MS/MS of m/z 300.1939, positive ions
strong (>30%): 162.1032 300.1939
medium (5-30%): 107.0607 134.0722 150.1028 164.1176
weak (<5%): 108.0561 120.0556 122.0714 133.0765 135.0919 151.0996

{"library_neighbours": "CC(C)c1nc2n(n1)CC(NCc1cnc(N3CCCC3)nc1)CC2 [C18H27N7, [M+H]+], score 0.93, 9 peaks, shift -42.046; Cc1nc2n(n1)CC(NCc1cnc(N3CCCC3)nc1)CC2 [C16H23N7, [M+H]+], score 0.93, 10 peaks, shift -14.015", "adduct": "[M+H]+", "neutral_mass": "299.1858", "formula": "C15H21N7", "precursor_ion": "C15H22N7+", "fragments": "164.1176 C9H14N3+, 162.1032 C9H12N3+, 150.1028 C8H12N3+, 134.0722 C7H8N3+, 108.0561 C5H6N3+, 107.0607 C6H7N2+", "smiles": "c1nc2n(n1)CC(NCc1cnc(N3CCCC3)nc1)CC2", "instrument": "Bruker timsTOF Pro 2", "collision_energy": "20/40/60 eV combined", "ccs": "168.7"}
